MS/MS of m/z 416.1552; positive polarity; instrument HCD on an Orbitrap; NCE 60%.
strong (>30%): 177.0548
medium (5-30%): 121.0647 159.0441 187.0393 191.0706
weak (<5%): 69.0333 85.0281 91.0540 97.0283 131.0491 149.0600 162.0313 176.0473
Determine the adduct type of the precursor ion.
[M+NH4]+
Anyone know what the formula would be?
C18H22O10
Substructure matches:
carboxylic acid, alcohol, methoxy, glycoside, benzene ring, furan
Any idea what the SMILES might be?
COc1cc2occc2c(OC2OC(CO)C(O)C(O)C2O)c1CCC(=O)O
